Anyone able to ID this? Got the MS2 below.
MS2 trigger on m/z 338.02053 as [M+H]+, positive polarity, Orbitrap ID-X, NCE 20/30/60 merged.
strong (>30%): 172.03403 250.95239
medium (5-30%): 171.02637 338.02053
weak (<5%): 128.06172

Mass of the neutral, [M+H]+ basis: 338.02053 - 1.0073 = 337.0133 Da
Elemental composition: C15H16BrNOS, -1.0 ppm, RDBE 8.
Assigned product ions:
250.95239 C11H8BrS+, loss of morpholine (C4H9NO)
172.03403 C11H8S+, loss of C4H9BrNO
171.02637 C11H7S+, loss of C4H10BrNO
Matched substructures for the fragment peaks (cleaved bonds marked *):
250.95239 *Cc1cc(Br)sc1-c1ccccc1
172.03403 *Cc1cc(*)sc1-c1ccccc1
171.02637 *Cc1cc(*)sc1-c1ccccc1
The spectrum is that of 4-[(5-bromo-2-phenyl-3-thienyl)methyl]morpholine, C15H16BrNOS, SMILES Brc1cc(CN2CCOCC2)c(-c2ccccc2)s1.
